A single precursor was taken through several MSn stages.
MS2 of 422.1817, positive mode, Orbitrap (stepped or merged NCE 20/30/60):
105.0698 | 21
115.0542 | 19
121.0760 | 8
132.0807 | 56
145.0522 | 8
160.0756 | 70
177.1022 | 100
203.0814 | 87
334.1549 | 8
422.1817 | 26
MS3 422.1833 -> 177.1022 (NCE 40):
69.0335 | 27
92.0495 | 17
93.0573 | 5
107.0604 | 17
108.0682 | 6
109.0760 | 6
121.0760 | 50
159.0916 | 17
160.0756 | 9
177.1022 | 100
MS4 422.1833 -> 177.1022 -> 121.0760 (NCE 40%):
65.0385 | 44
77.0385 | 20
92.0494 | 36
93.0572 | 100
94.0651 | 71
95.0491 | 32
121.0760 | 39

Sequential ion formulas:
C22H24N5O4+ -(C12H11N3O3)-> C10H13N2O+ -(C3H4O)-> C7H9N2+
adduct	[M+H]+
formula	C22H23N5O4
smiles	CC1(c2ccc(CNC(=O)Nc3ccc(N4CCCC4=O)cc3)cc2)NC(=O)NC1=O
